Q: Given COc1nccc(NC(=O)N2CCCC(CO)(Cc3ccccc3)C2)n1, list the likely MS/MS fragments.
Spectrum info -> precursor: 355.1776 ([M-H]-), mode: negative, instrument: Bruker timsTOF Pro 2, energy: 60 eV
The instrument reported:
MAJOR, over 30%: 109.0284 / 124.0518
MODERATE, 5 to 30%: 92.0252 / 150.0311
MINOR, up to 5%: 65.0151 / 83.0500 / 94.0412
Ion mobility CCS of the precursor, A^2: 188.7
